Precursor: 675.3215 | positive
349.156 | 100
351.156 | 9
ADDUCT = [2M+Na]+
FORMULA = C16H26N2O3S
INSTRUMENT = Bruker timsTOF Pro 2
COLLISION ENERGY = 20 eV
CCS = 267.9
